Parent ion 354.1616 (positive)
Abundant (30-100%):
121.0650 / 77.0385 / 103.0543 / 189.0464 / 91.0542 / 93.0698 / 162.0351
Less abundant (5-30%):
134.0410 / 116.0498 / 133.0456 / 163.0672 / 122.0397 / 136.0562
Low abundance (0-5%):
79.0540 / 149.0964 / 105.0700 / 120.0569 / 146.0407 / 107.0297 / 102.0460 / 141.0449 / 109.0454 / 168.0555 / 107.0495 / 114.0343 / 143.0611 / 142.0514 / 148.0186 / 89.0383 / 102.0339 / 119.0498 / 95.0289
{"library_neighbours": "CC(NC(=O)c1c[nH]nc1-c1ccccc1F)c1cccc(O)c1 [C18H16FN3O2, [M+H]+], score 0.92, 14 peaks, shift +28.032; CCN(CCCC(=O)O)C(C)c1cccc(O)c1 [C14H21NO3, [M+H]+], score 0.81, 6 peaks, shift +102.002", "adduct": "[M+H]+", "formula": "C20H20FN3O2", "fragments": "189.0464 C10H6FN2O+; 163.0672 C9H8FN2+; 121.0650 C8H9O+; 116.0498 C8H6N+; 103.0543 C8H7+; 93.0698 C7H9+; 91.0542 C7H7+; 77.0385 C6H5+", "smiles": "CCOc1cccc(C(C)NC(=O)c2c[nH]nc2-c2ccccc2F)c1", "instrument": "Bruker timsTOF Pro 2", "collision_energy": "60 eV", "ccs": "183.9"}
